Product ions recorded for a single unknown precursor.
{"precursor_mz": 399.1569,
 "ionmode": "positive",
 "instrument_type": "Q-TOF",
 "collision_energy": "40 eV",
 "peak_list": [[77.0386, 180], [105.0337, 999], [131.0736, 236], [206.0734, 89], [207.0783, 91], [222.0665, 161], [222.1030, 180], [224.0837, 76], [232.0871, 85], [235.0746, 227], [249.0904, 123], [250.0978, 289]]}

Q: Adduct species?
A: [M+H]+
Q: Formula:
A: C22H18N6O2
Q: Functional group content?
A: amide; benzene ring; pyridine
Q: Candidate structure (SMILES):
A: Cc1cccc(-n2cc(C(=O)Nc3ccc(NC(=O)c4ccccc4)nc3)nn2)c1
